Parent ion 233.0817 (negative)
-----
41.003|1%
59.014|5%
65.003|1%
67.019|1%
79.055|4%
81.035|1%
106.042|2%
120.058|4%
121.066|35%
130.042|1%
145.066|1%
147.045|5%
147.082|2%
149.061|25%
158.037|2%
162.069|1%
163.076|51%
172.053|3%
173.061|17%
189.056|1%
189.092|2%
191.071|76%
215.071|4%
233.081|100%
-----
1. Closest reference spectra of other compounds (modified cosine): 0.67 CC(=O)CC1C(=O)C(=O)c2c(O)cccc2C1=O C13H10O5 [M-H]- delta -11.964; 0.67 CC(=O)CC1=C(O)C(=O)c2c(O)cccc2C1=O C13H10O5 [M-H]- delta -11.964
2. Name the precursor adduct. [M-H]-
3. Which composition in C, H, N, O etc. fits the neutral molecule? C13H14O4
4. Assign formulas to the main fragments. 191.071 C11H11O3-, 163.076 C10H11O2-, 121.066 C8H9O-
5. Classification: Benzenoids > Tetralins
6. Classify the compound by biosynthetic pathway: Polyketides > Naphthalenes > Naphthalenones
7. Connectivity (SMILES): CC(=O)c1c(O)cc2c(c1C)C(=O)CC(O)C2
8. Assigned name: GTRI-02
9. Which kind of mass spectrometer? Orbitrap ID-X, MSn scans merged into one pseudo-MS2
10. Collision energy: NCE 20/40/45/60 merged
